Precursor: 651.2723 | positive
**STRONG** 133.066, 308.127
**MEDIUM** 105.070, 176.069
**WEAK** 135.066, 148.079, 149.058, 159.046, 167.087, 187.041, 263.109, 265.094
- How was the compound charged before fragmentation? [2M+H]+
- Monoisotopic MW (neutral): 325.1314
- Which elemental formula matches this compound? C19H19NO4
- Precursor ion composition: C38H39N2O8+
- Give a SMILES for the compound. c1ccc(C(=O)O)cc1CCNC(=O)C1COc2ccccc2C1
- Compound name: 3-{2-[(3,4-dihydro-2H-1-benzopyran-3-yl)formamido]ethyl}benzoic acid
- Instrument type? Bruker timsTOF Pro 2
- Collision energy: 60 eV
- Collision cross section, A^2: 242.7
